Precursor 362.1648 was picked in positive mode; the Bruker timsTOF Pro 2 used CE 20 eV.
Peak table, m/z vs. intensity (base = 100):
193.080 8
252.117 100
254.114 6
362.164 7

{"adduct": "[M+H]+", "formula": "C17H23N5O2S", "fragments": "252.117 C12H18N3OS+; 193.080 C10H13N2S+", "name": "N-{1-[1-(3-cyclopropyl-1,2,4-oxadiazol-5-yl)ethyl]-3-(4-methyl-1,3-thiazol-2-yl)pyrrolidin-3-yl}acetamide", "smiles": "CC(=O)NC1(c2nc(C)cs2)CCN(C(C)c2nc(C3CC3)no2)C1"}
